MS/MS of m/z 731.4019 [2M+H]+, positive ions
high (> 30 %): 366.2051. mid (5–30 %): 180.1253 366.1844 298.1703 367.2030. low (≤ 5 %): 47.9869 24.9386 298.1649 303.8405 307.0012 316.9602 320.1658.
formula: C19H23N7O
fragments: 366.2051 C19H24N7O+; 180.1253 C8H14N5+
smiles: Cn1[nH]c(C2CCN(C(=O)c3ccc(Cn4cccn4)cc3)CC2)nc1=N
name: 2-methyl-5-(1-{4-[(1H-pyrazol-1-yl)methyl]benzoyl}piperidin-4-yl)-2,3-dihydro-1H-1,2,4-triazol-3-imine
instrument: Bruker timsTOF Pro 2
collision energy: 40 eV
ccs: 269.2
